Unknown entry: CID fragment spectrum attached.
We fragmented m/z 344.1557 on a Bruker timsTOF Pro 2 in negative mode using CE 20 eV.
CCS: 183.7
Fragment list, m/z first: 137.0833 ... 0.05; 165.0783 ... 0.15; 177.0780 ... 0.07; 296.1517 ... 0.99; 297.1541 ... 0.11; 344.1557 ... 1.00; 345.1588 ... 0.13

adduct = [M-H]-
formula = C17H23N5OS
smiles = CSCCc1ccccc1NC(=O)C1Cn2c(C)nnc2CN1C
name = 3,7-dimethyl-N-{2-[2-(methylsulfanyl)ethyl]phenyl}-5H,6H,7H,8H-[1,2,4]triazolo[4,3-a]pyrazine-6-carboxamide
